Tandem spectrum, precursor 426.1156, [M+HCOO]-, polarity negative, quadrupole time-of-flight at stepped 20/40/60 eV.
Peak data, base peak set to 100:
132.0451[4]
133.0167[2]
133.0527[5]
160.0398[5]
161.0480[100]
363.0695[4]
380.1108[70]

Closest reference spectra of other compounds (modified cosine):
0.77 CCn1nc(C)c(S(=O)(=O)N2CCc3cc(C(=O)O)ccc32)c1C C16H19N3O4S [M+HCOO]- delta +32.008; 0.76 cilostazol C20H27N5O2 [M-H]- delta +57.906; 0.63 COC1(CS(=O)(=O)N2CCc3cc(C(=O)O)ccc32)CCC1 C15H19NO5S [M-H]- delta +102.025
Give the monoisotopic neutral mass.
381.1188
Proposed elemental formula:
C19H18F3NO4
Main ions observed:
380.1108 C19H17F3NO4-, 161.0480 C9H7NO2-, 160.0398 C9H6NO2-, 132.0451 C8H6NO-
Resolved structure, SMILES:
O=C1CCc2cc(OCC(O)COc3cccc(C(F)(F)F)c3)ccc2N1
